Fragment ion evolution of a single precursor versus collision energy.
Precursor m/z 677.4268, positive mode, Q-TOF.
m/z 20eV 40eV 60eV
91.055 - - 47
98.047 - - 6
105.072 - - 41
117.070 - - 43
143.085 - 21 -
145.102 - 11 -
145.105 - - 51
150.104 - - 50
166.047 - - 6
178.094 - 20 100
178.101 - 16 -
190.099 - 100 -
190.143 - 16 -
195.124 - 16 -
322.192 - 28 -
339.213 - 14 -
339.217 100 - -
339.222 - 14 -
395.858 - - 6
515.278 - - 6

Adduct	[2M+H]+
Fragments	339.217 C20H27N4O+; 322.192 C20H24N3O+; 195.124 C9H15N4O+; 190.099 C10H12N3O+; 150.104 C8H12N3+; 145.102 C11H13+; 143.085 C11H11+; 117.070 C9H9+
Formula	C20H26N4O
Smiles	Cc1ccccc1C1CC(NC2CCC(=O)NC2c2ccnn2C)C1
Name	(5R,6R)-6-(1-methyl-1H-pyrazol-5-yl)-5-{[3-(2-methylphenyl)cyclobutyl]amino}piperidin-2-one
